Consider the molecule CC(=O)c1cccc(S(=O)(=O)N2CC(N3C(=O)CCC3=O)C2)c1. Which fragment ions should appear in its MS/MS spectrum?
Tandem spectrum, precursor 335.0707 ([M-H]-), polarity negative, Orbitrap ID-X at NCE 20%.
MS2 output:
strong (>30%): 96.0082 335.0685
medium (5-30%): 82.0291 183.0105
